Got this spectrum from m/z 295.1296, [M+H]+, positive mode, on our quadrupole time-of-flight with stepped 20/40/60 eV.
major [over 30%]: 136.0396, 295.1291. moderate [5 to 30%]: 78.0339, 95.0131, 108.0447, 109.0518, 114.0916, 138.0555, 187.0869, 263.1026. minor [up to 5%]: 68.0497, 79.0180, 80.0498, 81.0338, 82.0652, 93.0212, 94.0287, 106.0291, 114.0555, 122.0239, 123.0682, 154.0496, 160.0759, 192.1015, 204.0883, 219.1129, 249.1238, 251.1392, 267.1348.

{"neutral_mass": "294.1216", "candidate_formulas": "C13H24FO2PS (+1.6 ppm), C14H18N2O5 (+2.6 ppm), C12H23FN2OS2 (-4.3 ppm); 31 CHNOPSFCl formulas within 10 ppm", "formula": "C14H18N2O5", "fragments": "136.0396 C7H6NO2+; 114.0916 C6H12NO+; 108.0447 C6H6NO+", "rdbe": "7", "groups": "carboxylic acid, amide, methoxy, pyridine, pyrrolidine", "smiles": "COCC1(C(=O)O)CCCN1C(=O)c1ccc(OC)nc1"}
